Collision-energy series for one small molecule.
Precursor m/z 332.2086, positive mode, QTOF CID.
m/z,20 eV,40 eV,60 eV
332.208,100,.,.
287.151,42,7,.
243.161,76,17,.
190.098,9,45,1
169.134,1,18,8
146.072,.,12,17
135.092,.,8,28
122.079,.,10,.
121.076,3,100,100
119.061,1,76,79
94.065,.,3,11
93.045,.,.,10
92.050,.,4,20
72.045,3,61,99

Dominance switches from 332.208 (C17H26N5O2+) to 121.076 (C7H9N2+) across the collision energy range.
Q: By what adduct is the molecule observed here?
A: [M+H]+
Q: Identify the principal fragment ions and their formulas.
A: 287.151 C15H19N4O2+, 243.161 C14H19N4+, 190.098 C10H12N3O+, 169.134 C9H17N2O+, 146.072 C8H8N3+, 135.092 C8H11N2+, 121.076 C7H9N2+, 119.061 C7H7N2+
Q: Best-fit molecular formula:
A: C17H25N5O2
Q: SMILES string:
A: CN(C)C(=O)N1CCN(C(=O)c2ccnc(C3CC3)n2)C(C)(C)C1
